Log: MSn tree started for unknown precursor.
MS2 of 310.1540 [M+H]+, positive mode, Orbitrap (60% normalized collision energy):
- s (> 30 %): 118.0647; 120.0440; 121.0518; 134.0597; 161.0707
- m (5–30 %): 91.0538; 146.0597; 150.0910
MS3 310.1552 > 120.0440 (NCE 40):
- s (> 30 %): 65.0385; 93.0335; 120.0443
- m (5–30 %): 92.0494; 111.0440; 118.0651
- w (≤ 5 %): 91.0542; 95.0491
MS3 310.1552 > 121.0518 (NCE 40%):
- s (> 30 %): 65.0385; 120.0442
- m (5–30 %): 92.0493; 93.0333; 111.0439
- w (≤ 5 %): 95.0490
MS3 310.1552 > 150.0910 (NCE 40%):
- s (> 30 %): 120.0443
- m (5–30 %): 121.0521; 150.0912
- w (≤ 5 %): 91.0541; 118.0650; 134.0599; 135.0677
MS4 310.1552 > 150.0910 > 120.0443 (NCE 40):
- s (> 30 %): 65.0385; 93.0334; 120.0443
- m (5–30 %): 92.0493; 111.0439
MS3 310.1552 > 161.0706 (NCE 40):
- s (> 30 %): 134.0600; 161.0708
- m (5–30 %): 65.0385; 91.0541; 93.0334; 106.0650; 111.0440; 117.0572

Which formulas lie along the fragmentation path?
C18H20N3O2+ -(C11H14N2O)-> C7H6NO+
C18H20N3O2+ -(C11H13N2O)-> C7H7NO+
C18H20N3O2+ -(C9H8N2O)-> C9H12NO+ -(C2H6)-> C7H6NO+
C18H20N3O2+ -(C9H11NO)-> C9H9N2O+
{"formula": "C18H19N3O2", "smiles": "COc1ccccc1N1CCN(c2nc3ccccc3o2)CC1"}
